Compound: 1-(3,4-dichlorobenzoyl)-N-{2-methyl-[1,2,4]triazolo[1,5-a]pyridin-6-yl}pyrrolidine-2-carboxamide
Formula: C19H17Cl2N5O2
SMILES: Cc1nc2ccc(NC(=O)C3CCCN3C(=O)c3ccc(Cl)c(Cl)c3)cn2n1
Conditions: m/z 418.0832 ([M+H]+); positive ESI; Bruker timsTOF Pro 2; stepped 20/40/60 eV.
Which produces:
- Large, > 30 %: 321.032	418.085 [C19H18Cl2N5O2+]
- Medium, 5–30 %: 149.083 [C7H9N4+]	172.957 [C7H3Cl2O+]	175.062 [C8H7N4O+]
- Small, ≤ 5 %: 108.056	144.961 [C6H3Cl2+]	148.075
